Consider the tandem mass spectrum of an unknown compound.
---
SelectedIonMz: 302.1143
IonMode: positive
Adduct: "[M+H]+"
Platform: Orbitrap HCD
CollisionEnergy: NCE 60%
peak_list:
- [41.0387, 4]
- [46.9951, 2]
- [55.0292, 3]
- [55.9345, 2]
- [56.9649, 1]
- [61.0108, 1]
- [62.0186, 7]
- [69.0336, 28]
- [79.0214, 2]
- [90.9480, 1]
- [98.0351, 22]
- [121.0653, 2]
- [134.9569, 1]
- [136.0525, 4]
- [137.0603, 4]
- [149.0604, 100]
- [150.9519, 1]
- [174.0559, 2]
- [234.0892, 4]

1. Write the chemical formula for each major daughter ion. 149.0604 C9H9O2+; 98.0351 C3H4N3O+; 69.0336 C4H5O+
2. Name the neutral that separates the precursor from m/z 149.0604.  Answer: C6H7N3O2
3. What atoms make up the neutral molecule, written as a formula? C15H15N3O4
4. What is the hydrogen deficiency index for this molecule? 10
5. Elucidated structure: O=C(Nc1nnc(Cc2ccc3c(c2)OCCO3)o1)C1CC1
